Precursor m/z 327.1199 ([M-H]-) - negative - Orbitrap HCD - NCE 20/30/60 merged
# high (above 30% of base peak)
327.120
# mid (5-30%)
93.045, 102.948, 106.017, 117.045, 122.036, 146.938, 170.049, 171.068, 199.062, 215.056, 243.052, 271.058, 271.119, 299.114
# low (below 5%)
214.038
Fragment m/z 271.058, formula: C11H7N6O3-. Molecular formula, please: C15H16N6O3. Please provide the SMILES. O=C(OC(C)(C)C)c1ccc(-n2[nH]cc(-n3ccnn3)c2=O)nc1. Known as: IOX4.
